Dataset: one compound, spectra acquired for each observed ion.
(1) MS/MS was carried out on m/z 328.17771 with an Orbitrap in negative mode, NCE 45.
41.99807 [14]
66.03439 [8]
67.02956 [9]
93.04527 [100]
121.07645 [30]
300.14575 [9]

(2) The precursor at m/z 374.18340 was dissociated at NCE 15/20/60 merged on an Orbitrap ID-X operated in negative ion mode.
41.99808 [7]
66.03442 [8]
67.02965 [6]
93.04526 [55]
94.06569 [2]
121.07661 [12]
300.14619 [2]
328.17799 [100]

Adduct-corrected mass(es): 329.1850 from 328.17771 as [M-H]-, 329.1852 from 374.18340 as [M+HCOO]-.
- Determine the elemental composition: C17H23N5O2
- What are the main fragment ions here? from the [M-H]- precursor, 300.14575 C15H18N5O2-; 121.07645 C7H9N2-; 93.04527 C5H5N2-; 67.02956 C3H3N2-; 41.99807 CNO-
- SMILES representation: O=C(NC1CC(Cn2cccn2)CC1O)c1[nH]ncc1C1CCC1
